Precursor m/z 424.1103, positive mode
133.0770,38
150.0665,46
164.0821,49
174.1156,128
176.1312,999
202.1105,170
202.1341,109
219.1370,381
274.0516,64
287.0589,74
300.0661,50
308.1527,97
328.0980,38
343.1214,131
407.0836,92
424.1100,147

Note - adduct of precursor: [M+H]+. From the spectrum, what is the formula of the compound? C19H22ClN3O4S. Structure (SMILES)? COc1ccc(S(=O)(=O)Nc2ccc(N3CCCCC3)cc2C(N)=O)cc1Cl. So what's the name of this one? 2-(3-chloro-4-methoxybenzenesulfonamido)-5-(piperidin-1-yl)benzamide. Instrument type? Bruker timsTOF Pro 2. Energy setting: 40 eV. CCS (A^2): 206.0.
